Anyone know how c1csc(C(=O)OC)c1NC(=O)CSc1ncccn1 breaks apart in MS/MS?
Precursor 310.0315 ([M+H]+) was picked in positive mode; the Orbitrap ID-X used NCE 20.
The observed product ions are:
strong (>30%): 153.0115 [C6H5N2OS+]
medium (5-30%): 113.0165 [C4H5N2S+] 125.0165 [C5H5N2S+]
